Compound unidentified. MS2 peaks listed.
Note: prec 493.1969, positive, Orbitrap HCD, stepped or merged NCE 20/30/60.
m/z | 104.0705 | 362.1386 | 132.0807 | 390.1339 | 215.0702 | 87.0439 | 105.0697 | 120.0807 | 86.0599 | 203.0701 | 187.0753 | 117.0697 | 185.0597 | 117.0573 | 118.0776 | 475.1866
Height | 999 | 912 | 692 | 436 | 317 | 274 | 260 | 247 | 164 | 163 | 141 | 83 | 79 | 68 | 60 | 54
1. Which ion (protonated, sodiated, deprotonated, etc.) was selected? [M+H]+
2. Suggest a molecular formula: C27H28N2O7
3. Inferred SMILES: O=C(O)CCCNC(=O)C(Cc1ccccc1)NC(=O)COc1ccc2c3c(c(=O)oc2c1)CCC3
